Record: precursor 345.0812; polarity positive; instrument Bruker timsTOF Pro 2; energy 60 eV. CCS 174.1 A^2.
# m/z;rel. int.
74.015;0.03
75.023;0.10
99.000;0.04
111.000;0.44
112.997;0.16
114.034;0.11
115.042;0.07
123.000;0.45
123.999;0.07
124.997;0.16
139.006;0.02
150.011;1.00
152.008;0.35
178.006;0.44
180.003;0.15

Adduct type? [M+H]+
Give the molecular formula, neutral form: C18H14ClFN2O2
Identified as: 3-(2-chlorophenyl)-N-(2-fluoro-5-methylphenyl)-5-methyl-1,2-oxazole-4-carboxamide
2D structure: Cc1ccc(F)c(NC(=O)c2c(-c3ccccc3Cl)noc2C)c1
